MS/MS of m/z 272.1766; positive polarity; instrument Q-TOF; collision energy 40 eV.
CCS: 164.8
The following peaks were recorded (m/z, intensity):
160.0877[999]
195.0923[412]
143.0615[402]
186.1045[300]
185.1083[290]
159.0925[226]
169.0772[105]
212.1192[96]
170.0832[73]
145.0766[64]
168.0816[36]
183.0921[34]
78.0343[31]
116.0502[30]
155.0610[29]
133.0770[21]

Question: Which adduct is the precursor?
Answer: [M+H]+
Question: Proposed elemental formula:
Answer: C16H21N3O
Question: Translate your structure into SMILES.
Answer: Cc1ccc2ncnc(NC3CC(OC(C)C)C3)c2c1
